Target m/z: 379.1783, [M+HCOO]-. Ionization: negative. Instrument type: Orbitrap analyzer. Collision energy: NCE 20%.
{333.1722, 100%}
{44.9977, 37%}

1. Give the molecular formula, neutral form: C20H22N4O
2. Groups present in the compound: amide, benzene ring, pyridine, indole
3. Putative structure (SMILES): O=C(NCCc1c[nH]c2ccccc12)c1ccc(NCC2CC2)nc1
